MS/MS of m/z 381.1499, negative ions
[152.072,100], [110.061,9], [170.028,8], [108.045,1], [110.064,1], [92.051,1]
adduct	[M-H]-
formula	C18H26N2O5S
fragments	170.028 C7H8NO2S-; 152.072 C8H10NO2-; 110.061 C6H8NO-
smiles	CCOC(=O)C1CCN(C(=O)CCNS(=O)(=O)c2ccc(C)cc2)CC1
instrument	Bruker timsTOF Pro 2
collision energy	40 eV
ccs	192.4
